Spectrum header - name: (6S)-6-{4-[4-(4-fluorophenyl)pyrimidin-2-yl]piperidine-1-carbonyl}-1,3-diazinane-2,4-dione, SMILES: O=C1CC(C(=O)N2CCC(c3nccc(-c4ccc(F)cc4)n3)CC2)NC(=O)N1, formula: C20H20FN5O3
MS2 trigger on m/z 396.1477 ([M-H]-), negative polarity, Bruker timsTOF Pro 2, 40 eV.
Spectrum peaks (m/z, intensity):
strong (>30%): 139.015 [C5H3N2O3-] 256.126 [C15H15FN3-]
medium (5-30%): 96.009 [C4H2NO2-] 325.148 [C18H18FN4O-] 354.138 [C18H17FN5O2-] 353.140 [C19H18FN4O2-] 98.012 396.147 [C20H19FN5O3-]
weak (<5%): 240.093 [C14H11FN3-] 111.020 [C4H3N2O2-] 299.131
CCS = 191.8
